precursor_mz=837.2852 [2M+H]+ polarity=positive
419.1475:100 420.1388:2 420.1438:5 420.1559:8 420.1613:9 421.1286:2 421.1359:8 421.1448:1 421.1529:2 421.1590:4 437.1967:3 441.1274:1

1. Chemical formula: C21H26N2O3S2
2. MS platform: Bruker timsTOF Pro 2
3. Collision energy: 20 eV
4. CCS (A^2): 281.9
